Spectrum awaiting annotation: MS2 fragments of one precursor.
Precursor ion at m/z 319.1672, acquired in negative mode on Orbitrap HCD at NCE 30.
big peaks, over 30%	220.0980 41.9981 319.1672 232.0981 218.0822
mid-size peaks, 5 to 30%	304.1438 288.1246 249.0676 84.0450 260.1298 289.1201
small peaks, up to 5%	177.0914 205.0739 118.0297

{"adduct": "[M-H]-", "neutral_mass": "320.1736", "precursor_ion": "C17H23N2O4-", "diagnostic_ions": "41.9981 = cyanate", "formula": "C17H24N2O4", "rdbe": "7", "groups": "amide, methoxy, benzene ring", "smiles": "C=CCc1cc(C(=O)NCCCC(=O)NC)cc(OC)c1OC"}
